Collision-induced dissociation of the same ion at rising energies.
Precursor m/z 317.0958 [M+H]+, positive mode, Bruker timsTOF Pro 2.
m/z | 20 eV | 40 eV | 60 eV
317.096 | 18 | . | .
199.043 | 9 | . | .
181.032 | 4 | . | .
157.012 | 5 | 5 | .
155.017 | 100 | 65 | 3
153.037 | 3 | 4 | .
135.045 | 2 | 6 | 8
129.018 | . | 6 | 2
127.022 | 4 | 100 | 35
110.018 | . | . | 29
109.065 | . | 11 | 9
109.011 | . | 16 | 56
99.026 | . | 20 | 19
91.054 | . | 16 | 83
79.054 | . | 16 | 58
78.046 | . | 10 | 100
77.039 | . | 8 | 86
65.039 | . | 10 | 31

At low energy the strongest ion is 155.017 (C7H7O2S+), but at high energy 78.046 (C6H6+) outgrows it.
Fragments: 155.017 C7H7O2S+; 127.022 C6H7OS+; 110.018 C6H6S+; 109.065 C7H9O+; 109.011 C6H5S+; 91.054 C7H7+; 79.054 C6H7+; 78.046 C6H6+
Formula: C16H16N2O3S
Smiles: CCOc1ccc(C)cc1S(=O)(=O)n1cnc2ccccc21
Name: 1-(2-ethoxy-5-methylbenzenesulfonyl)-1H-1,3-benzodiazole
